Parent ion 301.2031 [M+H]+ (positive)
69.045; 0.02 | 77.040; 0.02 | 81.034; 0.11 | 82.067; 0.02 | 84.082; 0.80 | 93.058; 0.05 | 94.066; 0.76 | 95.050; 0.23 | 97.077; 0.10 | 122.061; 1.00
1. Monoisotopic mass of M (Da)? 300.1950
2. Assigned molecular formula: C17H24N4O
3. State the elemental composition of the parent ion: C17H25N4O+
4. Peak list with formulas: 122.061 C7H8NO+; 97.077 C5H9N2+; 94.066 C6H8N+; 93.058 C6H7N+; 84.082 C5H10N+
5. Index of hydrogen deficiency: 8
6. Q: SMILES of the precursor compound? CCn1ccnc1C1CCCCN1Cc1nc(C)ccc1O
7. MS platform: Bruker timsTOF Pro 2
8. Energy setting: 60 eV
9. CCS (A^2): 169.1
